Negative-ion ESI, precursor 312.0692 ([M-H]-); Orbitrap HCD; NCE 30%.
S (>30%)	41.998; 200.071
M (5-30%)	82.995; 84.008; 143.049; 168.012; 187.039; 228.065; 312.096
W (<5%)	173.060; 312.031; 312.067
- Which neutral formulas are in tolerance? C11H18Cl2FN3O2 (+1.5 ppm), C10H12FN7O2S (+2.4 ppm), C17H15NO3S (-2.5 ppm), C11H20ClNO5S (+4.5 ppm), C10H15N7OS2 (-4.7 ppm); 26 CHNOPSFCl formulas within 5 ppm
- Formula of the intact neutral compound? C17H15NO3S
- What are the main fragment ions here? 228.065 C13H10NO3-; 200.071 C12H10NO2-; 143.049 C10H7O-; 82.995 C4H3S-; 41.998 CNO-
- Best-matching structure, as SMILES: O=C(NCC(O)c1ccc(-c2ccco2)cc1)c1cccs1
